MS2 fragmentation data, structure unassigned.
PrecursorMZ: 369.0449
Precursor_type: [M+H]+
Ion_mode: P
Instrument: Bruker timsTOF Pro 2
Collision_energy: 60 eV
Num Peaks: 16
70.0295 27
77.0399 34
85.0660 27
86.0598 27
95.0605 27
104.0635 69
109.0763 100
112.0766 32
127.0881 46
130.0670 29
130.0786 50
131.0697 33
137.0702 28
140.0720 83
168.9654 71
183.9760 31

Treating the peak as [M+H]+ leaves a neutral of 369.0449 - 1.0073 = 368.0376 Da.
The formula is C15H17BrN2O4 (+1.2 ppm, RDBE 8).
Major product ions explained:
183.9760 C7H7BrN+, loss of C8H11NO4
168.9654 C7H6Br+, loss of C8H12N2O4
140.0720 C7H10NO2+, loss of C8H8BrNO2
137.0702 C7H9N2O+, loss of C8H9BrO3
130.0670 C9H8N+, loss of C6H10BrNO4
127.0881 C6H11N2O+, loss of C9H7BrO3
112.0766 C6H10NO+, loss of C9H8BrNO3
109.0763 C6H9N2+, loss of C9H9BrO4
77.0399 C6H5+, loss of C9H13BrN2O4; phenyl
For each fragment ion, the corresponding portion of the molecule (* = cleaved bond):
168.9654 *C(*)c1ccc(Br)cc1
77.0399 *c1ccc(*)cc1
The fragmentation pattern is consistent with O=C(O)CCCC(=O)N1CCNC(=O)C1c1ccc(Br)cc1, formula C15H17BrN2O4.
